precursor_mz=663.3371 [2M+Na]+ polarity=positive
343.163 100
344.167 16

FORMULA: C17H24N2O4
FRAGMENTS: 343.163 C17H24N2NaO4+
RDBE: 7
INSTRUMENT: Bruker timsTOF Pro 2
COLLISION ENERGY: 40 eV
CCS: 251.6
